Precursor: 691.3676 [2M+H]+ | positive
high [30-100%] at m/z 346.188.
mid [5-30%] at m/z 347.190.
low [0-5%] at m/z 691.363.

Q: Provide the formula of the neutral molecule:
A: C17H23N5O3
Q: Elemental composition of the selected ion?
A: C34H47N10O6+
Q: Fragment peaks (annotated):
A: 346.188 C17H24N5O3+
Q: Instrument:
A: Bruker timsTOF Pro 2
Q: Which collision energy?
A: 20 eV
Q: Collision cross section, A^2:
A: 252.4
